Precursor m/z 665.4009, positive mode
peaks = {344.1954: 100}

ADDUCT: [2M+Na]+
NEUTRAL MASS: 321.2052
FORMULA: C17H27N3O3
FRAGMENTS: 344.1954 C17H27N3NaO3+
INSTRUMENT: Bruker timsTOF Pro 2
COLLISION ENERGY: 20 eV
CCS: 267.5
